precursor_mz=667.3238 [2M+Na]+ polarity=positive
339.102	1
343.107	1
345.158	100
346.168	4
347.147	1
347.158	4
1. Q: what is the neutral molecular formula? C20H22N2O2
2. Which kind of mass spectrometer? Bruker timsTOF Pro 2
3. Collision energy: 20 eV
4. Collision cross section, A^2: 256.7
